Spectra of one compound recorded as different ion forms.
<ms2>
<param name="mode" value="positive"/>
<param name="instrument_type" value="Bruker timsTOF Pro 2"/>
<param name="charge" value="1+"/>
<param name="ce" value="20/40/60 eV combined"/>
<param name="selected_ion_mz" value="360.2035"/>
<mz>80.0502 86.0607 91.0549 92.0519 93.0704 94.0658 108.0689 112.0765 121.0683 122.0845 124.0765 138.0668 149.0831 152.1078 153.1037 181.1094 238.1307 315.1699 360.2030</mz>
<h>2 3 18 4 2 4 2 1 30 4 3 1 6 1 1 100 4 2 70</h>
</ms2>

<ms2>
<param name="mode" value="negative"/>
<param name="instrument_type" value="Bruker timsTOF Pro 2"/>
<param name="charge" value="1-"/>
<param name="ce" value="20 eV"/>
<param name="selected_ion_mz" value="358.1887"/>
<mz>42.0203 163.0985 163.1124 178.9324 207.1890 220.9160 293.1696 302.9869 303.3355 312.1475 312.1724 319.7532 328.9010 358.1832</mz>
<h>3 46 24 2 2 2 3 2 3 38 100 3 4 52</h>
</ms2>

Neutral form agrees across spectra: 359.1962 from 360.2035 as [M+H]+, 359.1960 from 358.1887 as [M-H]-.
State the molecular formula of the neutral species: C18H25N5O3. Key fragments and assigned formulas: from the [M+H]+ precursor, 238.1307 C10H16N5O2+, 181.1094 C8H13N4O+, 149.0831 C7H9N4+, 94.0658 C6H8N+, 91.0549 C7H7+. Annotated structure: CN(Cc1ccccc1OC)C(=O)CN1CC(OC)C(c2c[nH]nn2)C1.
